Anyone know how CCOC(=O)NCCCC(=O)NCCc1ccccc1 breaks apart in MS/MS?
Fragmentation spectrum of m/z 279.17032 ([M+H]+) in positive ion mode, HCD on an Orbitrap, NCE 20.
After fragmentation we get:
big peaks, >30%: 86.05996 [C4H8NO+],122.09646 [C8H12N+],190.12312 [C12H16NO+],233.12935 [C13H17N2O2+]
mid-size peaks, 5-30%: 105.06992 [C8H9+],130.04997 [C5H8NO3+],158.08145 [C7H12NO3+],189.13917 [C12H17N2+]
